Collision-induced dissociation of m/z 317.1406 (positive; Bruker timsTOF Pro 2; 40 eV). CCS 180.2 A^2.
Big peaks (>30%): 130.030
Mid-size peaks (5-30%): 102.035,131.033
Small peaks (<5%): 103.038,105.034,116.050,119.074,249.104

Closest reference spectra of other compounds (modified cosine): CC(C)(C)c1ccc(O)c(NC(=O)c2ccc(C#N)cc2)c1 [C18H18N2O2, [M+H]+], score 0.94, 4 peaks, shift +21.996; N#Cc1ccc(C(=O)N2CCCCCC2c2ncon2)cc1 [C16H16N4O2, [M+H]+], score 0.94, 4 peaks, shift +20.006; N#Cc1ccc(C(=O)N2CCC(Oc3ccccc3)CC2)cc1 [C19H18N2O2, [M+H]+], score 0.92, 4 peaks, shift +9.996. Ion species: [M+H]+. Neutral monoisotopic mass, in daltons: 316.1324. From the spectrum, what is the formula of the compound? C19H16N4O. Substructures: amide; nitrile; benzene ring; pyrazole. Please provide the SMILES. N#Cc1ccc(C(=O)NCc2ccc(Cn3cccn3)cc2)cc1. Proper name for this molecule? 4-cyano-N-({4-[(1H-pyrazol-1-yl)methyl]phenyl}methyl)benzamide.
